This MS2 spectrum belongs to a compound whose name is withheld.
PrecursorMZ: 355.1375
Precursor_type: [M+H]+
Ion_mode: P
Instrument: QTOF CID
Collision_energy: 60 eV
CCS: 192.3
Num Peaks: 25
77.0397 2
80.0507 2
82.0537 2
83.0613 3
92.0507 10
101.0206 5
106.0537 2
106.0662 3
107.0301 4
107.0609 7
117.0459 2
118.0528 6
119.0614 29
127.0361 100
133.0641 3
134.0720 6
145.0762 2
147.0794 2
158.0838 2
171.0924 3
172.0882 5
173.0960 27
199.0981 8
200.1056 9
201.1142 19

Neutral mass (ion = [M+H]+): 355.1375 - 1.0073 = 354.1302 Da.
10 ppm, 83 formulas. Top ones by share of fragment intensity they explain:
C16H17F3N4O2 -0.4 ppm, 100%
C9H17F3N10S -2.3 ppm, 100%
C19H16F2N4O +2.8 ppm, 100%
C11H15FN10O3 -2.9 ppm, 100%
Equal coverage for C19H16F2N4O and C16H17F3N4O2 in the MS/MS; the formula we report is C19H16F2N4O (+2.8 ppm, RDBE 13).
Product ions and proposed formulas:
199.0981 C11H11N4+, loss of C8H6F2O
127.0361 C7H5F2+, loss of C12H12N4O
Parts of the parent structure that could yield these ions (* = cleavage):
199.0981 *Nc1cccc(-c2nc(C3CC3)n[nH]2)c1
127.0361 *Cc1ccc(F)cc1F
The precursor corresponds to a C19H16F2N4O species with structure O=C(Cc1ccc(F)cc1F)Nc1cccc(-c2nc(C3CC3)n[nH]2)c1.
